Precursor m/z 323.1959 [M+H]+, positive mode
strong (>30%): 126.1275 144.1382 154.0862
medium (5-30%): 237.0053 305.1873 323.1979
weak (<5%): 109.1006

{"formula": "C17H26N2O4", "groups": "alcohol; methoxy; urea; benzene ring", "smiles": "COc1ccc(NC(=O)NCC(O)C2CCCCC2)c(OC)c1", "instrument": "Orbitrap ID-X", "collision_energy": "NCE 20%"}
